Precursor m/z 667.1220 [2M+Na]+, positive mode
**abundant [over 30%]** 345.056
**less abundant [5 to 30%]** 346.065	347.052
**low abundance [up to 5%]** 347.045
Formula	C11H18N2O5S2
Rdbe	4
Instrument	Bruker timsTOF Pro 2
Collision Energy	60 eV
Ccs	240.2
